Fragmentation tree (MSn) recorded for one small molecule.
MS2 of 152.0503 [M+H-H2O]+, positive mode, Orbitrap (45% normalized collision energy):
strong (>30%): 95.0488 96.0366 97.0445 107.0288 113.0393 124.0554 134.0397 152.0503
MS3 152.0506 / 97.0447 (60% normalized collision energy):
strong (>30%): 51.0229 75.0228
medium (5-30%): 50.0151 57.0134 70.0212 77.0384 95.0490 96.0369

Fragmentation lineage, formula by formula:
C8H7FNO+, minus C2HNO gives C6H6F+
Question: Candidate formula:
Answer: C8H8FNO2
Question: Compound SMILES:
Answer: CNc1ccc(F)cc1C(=O)O
